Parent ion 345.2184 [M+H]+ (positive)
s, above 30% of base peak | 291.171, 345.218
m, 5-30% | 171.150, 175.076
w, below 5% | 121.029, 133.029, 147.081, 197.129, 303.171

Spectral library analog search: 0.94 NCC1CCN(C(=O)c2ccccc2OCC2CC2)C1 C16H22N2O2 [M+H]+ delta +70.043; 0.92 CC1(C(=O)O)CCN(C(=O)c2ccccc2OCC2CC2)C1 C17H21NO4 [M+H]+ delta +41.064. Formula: C20H28N2O3. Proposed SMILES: O=C(c1ccccc1OCC1CC1)N1CCN(C2CCOCC2)CC1. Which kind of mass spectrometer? Bruker timsTOF Pro 2. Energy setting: 20 eV. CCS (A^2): 181.1.
